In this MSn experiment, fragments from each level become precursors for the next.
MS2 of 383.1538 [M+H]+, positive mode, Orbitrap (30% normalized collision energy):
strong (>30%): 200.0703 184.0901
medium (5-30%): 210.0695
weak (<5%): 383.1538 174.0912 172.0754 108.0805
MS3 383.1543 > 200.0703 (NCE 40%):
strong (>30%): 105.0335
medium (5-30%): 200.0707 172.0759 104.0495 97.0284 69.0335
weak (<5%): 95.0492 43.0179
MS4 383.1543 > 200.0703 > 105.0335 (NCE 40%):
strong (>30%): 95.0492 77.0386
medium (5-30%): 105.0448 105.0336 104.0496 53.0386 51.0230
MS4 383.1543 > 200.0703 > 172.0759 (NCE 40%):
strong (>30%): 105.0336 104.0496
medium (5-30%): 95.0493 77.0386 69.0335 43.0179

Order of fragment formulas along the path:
C20H23N4O2S+ -(C8H13N3S)-> C12H10NO2+ -(CO)-> C11H10NO+
- Best-fit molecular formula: C20H22N4O2S
- Name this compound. 2-(5-methyl-2-phenyl-1,3-oxazol-4-yl)-N-[5-(piperidin-4-yl)-1,3-thiazol-2-yl]acetamide
- Candidate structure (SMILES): Cc1oc(-c2ccccc2)nc1CC(=O)Nc1ncc(C2CCNCC2)s1
